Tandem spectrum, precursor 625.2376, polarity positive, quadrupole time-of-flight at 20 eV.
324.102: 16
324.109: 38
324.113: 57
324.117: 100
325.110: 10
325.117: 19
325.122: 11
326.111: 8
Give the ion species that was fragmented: [2M+Na]+. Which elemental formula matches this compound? C16H19N3OS.
